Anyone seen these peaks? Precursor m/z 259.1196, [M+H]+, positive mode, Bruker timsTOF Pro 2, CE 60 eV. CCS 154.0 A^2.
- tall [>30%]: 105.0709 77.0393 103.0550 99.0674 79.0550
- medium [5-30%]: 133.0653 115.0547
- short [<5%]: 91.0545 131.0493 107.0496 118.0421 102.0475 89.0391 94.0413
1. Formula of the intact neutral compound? C13H14N4O2
2. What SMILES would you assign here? Cn1ncnc1NC(=O)C1CCOc2ccccc21
